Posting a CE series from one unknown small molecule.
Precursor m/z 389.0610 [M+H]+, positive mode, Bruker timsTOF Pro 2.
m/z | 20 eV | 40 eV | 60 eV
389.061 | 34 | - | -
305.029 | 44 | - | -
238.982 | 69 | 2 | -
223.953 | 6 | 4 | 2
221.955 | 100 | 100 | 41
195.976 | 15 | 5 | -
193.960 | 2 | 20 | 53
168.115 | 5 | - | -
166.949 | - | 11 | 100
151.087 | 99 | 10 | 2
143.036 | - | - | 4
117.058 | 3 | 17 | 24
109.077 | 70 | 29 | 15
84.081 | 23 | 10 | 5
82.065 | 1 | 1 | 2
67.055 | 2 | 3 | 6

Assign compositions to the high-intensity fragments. 305.029 C14H14BrN2O+, 238.982 C9H8BrN2O+, 221.955 C9H5BrNO+, 195.976 C8H7BrN+, 193.960 C8H5BrN+, 151.087 C8H11N2O+, 117.058 C8H7N+, 109.077 C6H9N2+
Molecular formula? C17H17BrN4O2
Putative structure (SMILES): Cc1nc(C2(NC(=O)c3cc4ccc(Br)cc4[nH]3)CCCC2)no1
